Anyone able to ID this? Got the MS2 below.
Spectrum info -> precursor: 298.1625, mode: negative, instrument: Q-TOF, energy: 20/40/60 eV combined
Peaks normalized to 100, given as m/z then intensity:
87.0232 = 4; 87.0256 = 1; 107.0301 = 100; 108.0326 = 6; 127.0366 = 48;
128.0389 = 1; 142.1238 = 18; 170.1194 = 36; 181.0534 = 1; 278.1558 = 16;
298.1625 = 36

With [M-H]- as the ion type, we get M = 298.1625 + 1.0073 = 299.1698.
Within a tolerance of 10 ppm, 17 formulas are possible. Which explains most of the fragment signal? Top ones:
C16H23F2NO2 +0.3 ppm, 79%
C19H22FNO +4.1 ppm, 59%
C16H26FNOS -7.1 ppm, 51%
C12H19F2N7 +9.3 ppm, 64%
Going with C16H23F2NO2 here - most fragments fit it, +0.3 ppm off, RDBE 5.
Fragment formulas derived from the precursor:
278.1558 C16H21FNO2-, loss of hydrogen fluoride (FH)
170.1194 C9H16NO2-, loss of C7H6F2
142.1238 C8H16NO-, loss of C8H6F2O
127.0366 C7H5F2-, loss of C9H17NO2
107.0301 C7H4F-, loss of C9H18FNO2
87.0232 C7H3-, loss of C9H19F2NO2
Fragments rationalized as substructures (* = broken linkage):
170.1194 *C(=O)NCC(CC)(CC)CCO
142.1238 *NCC(CC)(CC)CCO
127.0366 *c1cc(C)c(F)cc1F
Pretty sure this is CCC(CC)(CCO)CNC(=O)c1cc(C)c(F)cc1F - formula checks out as C16H23F2NO2.
